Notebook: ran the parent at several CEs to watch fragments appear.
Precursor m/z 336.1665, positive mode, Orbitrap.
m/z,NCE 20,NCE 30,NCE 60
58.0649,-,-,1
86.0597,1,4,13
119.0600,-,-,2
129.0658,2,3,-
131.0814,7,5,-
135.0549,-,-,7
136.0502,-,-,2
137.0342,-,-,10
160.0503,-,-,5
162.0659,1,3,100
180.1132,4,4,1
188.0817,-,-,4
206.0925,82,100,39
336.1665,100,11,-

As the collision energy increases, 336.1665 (C15H22N5O4+) gives way to 162.0659 (C8H8N3O+) as the dominant ion.
{"adduct": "[M+H]+", "formula": "C15H21N5O4", "smiles": "c1cc(NC(=O)N2CCOC(C(N)=O)C2)cnc1N1CCOCC1"}
